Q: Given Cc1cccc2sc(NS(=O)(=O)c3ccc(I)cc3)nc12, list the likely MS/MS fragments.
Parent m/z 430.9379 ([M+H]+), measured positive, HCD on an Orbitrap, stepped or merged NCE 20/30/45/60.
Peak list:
104.0491[4.0], 105.0569[9.2], 131.0602[2.3], 137.0291[8.7], 163.0324[14.1], 164.0402[100.0], 230.9419[2.6], 430.9379[42.9]
